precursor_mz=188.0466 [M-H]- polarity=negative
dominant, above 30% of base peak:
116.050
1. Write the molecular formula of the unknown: C9H7N3O2
2. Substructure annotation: carboxylic acid; benzene ring
3. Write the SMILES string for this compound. O=C(O)c1cnnn1-c1ccccc1
4. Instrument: Orbitrap ID-X
5. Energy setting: NCE 15
